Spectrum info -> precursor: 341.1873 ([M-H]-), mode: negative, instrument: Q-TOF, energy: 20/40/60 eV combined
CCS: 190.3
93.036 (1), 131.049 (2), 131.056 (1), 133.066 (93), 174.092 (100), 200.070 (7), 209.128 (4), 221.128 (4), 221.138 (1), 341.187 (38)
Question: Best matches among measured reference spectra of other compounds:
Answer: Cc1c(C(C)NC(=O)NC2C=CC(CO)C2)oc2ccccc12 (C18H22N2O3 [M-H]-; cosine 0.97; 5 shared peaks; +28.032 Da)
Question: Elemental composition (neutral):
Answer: C20H26N2O3
Question: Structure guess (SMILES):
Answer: Cc1c(C(C)NC(=O)NC2CCCC3OCCC23)oc2ccccc12
